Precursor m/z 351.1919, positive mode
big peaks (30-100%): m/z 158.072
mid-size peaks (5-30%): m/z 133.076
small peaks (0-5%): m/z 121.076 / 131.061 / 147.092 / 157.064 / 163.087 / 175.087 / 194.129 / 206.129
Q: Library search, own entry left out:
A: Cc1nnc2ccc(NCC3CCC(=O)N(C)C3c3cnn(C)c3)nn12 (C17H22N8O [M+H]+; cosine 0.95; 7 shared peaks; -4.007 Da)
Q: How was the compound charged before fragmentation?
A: [M+H]+
Q: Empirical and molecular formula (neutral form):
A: C19H22N6O
Q: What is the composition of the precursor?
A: C19H23N6O+
Q: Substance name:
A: (5R,6S)-1-methyl-6-(1-methyl-1H-pyrazol-4-yl)-5-{[(1,6-naphthyridin-4-yl)amino]methyl}piperidin-2-one
Q: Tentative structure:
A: CN1C(=O)CCC(CNc2ccnc3ccncc23)C1c1cnn(C)c1
Q: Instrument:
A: Bruker timsTOF Pro 2
Q: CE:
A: 40 eV
Q: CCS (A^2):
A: 186.5
